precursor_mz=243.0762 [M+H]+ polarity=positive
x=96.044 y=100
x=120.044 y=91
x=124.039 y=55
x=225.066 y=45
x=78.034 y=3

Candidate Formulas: C13H10N2O3 (-0.9 ppm), C7H11N6O2P (+3.4 ppm), C8H10F4N2O2 (+4.5 ppm); 12 CHNOPSFCl formulas within 5 ppm
Formula: C13H10N2O3
Neutral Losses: H2O (water) to 225.066
Smiles: O=C(O)c1ccc(NC(=O)c2ccccn2)cc1
Name: 4-(pyridine-2-amido)benzoic acid
Instrument: Orbitrap ID-X
Collision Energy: NCE 30%
